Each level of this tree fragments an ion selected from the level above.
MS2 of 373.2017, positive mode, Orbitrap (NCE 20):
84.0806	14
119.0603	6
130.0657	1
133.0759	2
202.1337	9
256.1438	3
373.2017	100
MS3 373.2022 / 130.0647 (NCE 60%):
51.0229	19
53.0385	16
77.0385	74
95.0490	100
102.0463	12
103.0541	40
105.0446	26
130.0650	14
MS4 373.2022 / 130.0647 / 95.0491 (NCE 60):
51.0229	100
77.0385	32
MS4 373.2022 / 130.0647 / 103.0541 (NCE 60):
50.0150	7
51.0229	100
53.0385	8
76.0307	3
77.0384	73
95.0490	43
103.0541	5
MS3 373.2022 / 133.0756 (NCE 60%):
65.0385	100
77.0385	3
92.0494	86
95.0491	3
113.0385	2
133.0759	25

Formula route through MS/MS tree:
C23H25N4O+, minus C14H17N3O gives C9H8N+, minus CHN gives C8H7+
C23H25N4O+, minus C15H16N2O gives C8H9N2+
How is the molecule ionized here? [M+H]+. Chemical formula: C23H24N4O. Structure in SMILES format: O=C(CCn1ccc2ccccc21)N1CCCCC1c1nc2ccccc2[nH]1.
